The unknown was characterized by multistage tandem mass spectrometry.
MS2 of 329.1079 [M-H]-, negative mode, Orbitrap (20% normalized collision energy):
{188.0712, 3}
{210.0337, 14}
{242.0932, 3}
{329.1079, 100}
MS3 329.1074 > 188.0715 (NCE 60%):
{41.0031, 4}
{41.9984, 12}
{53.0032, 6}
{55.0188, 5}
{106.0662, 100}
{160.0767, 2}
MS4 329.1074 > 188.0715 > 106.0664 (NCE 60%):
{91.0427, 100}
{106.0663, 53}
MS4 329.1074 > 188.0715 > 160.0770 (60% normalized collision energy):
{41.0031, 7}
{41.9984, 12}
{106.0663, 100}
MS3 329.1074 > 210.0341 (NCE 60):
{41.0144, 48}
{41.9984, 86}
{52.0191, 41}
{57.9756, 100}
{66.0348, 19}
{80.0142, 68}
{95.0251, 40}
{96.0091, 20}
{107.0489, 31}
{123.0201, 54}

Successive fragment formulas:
C16H17N4O2S- -(C5H7N3S)-> C11H10NO2- -(C4H2O2)-> C7H8N-
C16H17N4O2S- -(C5H7N3S)-> C11H10NO2- -(CO)-> C10H10NO-
C16H17N4O2S- -(C8H9N)-> C8H8N3O2S-
Provide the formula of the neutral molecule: C16H18N4O2S. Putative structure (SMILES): O=C(Nc1nnc(CC)s1)C1CC(=O)N(c2cccc(C)c2)C1.
